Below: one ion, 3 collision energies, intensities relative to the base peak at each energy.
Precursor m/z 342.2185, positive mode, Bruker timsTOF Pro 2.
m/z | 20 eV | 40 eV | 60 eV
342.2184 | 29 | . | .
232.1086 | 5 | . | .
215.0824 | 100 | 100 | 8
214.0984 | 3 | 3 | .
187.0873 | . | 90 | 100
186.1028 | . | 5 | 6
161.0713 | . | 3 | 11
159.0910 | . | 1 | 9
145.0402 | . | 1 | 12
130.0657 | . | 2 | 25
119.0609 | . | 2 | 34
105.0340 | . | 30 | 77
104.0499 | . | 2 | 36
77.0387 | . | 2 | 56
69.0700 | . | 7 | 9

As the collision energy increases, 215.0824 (C12H11N2O2+) gives way to 187.0873 (C11H11N2O+) as the dominant ion.
ADDUCT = [M+H]+
FRAGMENTS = 215.0824 C12H11N2O2+, 187.0873 C11H11N2O+, 161.0713 C9H9N2O+, 145.0402 C8H5N2O+, 119.0609 C7H7N2+, 77.0387 C6H5+
FORMULA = C20H27N3O2
SMILES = O=C(CCCc1nnc(-c2ccccc2)o1)NC1CCCCCCC1
